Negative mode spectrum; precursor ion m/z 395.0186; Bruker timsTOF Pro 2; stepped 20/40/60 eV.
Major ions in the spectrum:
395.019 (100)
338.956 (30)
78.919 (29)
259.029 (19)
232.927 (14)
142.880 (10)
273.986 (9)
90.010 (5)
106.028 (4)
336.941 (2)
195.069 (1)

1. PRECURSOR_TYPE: [M-H]-
2. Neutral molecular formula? C15H17BrN4O2S
3. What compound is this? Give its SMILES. Cc1ccc(S(=O)(=O)Nc2nn(C(C)(C)C)cc2C#N)c(Br)c1
